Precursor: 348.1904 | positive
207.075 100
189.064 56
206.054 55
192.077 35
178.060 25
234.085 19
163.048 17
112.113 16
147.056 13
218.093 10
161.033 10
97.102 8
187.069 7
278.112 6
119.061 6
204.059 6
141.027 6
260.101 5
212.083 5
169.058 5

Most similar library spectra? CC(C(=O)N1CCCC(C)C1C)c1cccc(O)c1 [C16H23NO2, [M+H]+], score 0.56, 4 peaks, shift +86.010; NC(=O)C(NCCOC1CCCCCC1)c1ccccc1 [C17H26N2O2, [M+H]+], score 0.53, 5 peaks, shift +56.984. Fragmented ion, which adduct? [M+H]+. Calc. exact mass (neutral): 347.1821. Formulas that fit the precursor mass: C13H25F4N3O3 (-0.2 ppm), C16H24F3N3O2 (+3.1 ppm), C11H25N9O2S (-6.0 ppm), C9H21F4N9O (+7.5 ppm), C11H27F2N5O3S (+8.2 ppm); 36 CHNOPSFCl formulas within 10 ppm. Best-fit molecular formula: C16H24F3N3O2. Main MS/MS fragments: 234.085 C9H11F3N3O+, 207.075 C8H10F3N2O+, 206.054 C7H7F3N3O+, 189.064 C8H8F3N2+, 178.060 C6H7F3N3+. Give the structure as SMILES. CC1CCCC(C)N1C(=O)Cn1cc(CCCO)c(C(F)(F)F)n1. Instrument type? Bruker timsTOF Pro 2. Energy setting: 40 eV. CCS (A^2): 183.5.
